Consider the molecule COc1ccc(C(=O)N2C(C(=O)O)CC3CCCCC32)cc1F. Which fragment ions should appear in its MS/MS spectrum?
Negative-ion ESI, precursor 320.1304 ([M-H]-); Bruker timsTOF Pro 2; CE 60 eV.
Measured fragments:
{232.1143/16;224.1084/2;178.0316/3;177.0234/7;137.0411/4;136.0204/5;125.0409/16;124.0336/3;110.0176/100;105.0348/12;103.0190/2;90.0114/7;89.0036/7;75.0240/8}
CCS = 178.5
